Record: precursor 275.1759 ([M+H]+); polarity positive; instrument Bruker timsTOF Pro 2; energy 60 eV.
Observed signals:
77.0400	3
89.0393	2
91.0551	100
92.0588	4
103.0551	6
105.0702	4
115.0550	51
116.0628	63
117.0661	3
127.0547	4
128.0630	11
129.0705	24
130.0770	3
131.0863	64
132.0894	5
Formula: C16H22N2O2
Groups: amide, tertiary amine, benzene ring, morpholine
Smiles: C1Cc2ccc(CN3CCOC(C)C3C(N)=O)cc2C1
Name: (2R,3S)-4-[(2,3-dihydro-1H-inden-5-yl)methyl]-2-methylmorpholine-3-carboxamide
